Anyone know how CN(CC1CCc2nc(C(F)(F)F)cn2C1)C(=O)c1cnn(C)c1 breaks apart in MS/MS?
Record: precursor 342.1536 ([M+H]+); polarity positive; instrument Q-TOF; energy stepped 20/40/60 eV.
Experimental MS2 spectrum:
small (<5%): 163.068 / 302.141
medium (5-30%): 183.074 / 203.079 / 322.148
large (>30%): 109.041 / 342.154
